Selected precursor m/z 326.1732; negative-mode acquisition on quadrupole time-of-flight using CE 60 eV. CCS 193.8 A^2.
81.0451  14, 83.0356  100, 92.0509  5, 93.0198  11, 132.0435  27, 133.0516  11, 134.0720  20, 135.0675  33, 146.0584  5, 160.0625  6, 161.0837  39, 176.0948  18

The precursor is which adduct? [M-H]-
Uncharged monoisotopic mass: 327.1808
Formula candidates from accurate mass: C16H21N7O (-0.9 ppm), C18H30ClNS (+5.3 ppm), C10H26ClN7O3 (+5.8 ppm), C10H23F2N7O3 (-7.8 ppm); 29 CHNOPSFCl formulas within 10 ppm
What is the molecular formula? C16H21N7O
Annotate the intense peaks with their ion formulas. 176.0948 C8H10N5-; 161.0837 C8H9N4-; 135.0675 C6H7N4-; 134.0720 C7H8N3-; 132.0435 C8H6NO-
Connectivity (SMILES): C1COC(c2ccnn2C)C1Nc1cc(CCC)nc2ncnn12
